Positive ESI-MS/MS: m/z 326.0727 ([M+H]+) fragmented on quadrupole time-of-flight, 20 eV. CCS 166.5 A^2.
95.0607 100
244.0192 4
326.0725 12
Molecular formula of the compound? C14H16ClN3O2S
What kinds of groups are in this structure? sulfone, tertiary amine, benzene ring, pyrazole, aryl chloride
Give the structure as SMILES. CN(Cc1ccnn1C)C1CS(=O)(=O)c2ccc(Cl)cc21
